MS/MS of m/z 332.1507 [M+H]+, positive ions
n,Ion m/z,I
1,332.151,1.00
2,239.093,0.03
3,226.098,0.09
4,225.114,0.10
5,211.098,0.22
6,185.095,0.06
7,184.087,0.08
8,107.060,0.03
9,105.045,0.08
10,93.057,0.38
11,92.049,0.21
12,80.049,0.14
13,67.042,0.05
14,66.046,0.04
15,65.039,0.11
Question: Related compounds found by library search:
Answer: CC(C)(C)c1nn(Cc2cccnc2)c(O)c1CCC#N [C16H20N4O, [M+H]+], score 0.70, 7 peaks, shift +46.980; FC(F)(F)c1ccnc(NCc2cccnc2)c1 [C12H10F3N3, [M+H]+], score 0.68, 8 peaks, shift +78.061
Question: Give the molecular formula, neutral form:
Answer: C19H17N5O
Question: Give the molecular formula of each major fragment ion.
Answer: 211.098 C12H11N4+; 93.057 C6H7N+; 92.049 C6H6N+
Question: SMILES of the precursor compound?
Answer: Cc1nc(-c2cccnc2)nc2c1CCC(=O)N2Cc1ccncc1
Question: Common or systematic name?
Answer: 4-METHYL-2-(PYRIDIN-3-YL)-8-[(PYRIDIN-4-YL)METHYL]-5H,6H,7H,8H-PYRIDO[2,3-D]PYRIMIDIN-7-ONE
Question: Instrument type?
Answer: Orbitrap ID-X, MSn scans merged into one pseudo-MS2
Question: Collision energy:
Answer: NCE 20/40/60 merged
